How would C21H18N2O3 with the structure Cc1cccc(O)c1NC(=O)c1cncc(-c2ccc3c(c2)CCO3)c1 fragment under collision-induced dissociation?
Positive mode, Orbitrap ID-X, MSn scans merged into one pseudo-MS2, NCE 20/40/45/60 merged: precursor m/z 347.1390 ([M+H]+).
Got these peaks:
* 167.0730 ... 31 C12H9N+
* 196.0757 ... 91 C13H10NO+
* 197.0836 ... 42 C13H11NO+
* 198.0914 ... 100 C13H12NO+
* 199.0627 ... 40 C12H9NO2+
* 214.0864 ... 59
* 224.0707 ... 33 C14H10NO2+
* 329.1284 ... 47 C21H17N2O2+
